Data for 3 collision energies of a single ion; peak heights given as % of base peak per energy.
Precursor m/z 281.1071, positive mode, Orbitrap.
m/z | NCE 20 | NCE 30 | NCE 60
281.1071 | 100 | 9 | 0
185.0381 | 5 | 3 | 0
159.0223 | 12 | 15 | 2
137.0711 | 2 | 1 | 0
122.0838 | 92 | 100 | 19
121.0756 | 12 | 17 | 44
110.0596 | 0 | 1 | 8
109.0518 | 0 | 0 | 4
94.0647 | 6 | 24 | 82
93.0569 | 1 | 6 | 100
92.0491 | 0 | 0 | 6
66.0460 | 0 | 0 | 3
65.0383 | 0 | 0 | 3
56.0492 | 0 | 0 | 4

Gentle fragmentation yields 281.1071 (C12H17N4O2S+) as the main ion, while stronger fragmentation makes 93.0569 (C6H7N+) the main ion.
adduct	[M+H]+
fragments	159.0223 C5H7N2O2S+, 122.0838 C7H10N2+, 121.0756 C7H9N2+, 94.0647 C6H8N+, 93.0569 C6H7N+
formula	C12H16N4O2S
smiles	CCn1cc(S(=O)(=O)N(C)c2cccc(C)n2)cn1
